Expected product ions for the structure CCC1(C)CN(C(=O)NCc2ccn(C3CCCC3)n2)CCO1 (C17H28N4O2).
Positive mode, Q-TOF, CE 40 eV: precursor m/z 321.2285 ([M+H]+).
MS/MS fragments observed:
156.102 2 C8H14NO2+
149.108 100 C9H13N2+
130.123 23 C7H16NO+
124.051 3 C5H6N3O+
87.081 3 C5H11O+
83.061 4 C4H7N2+
81.045 94 C4H5N2+
70.030 2 C3H4NO+
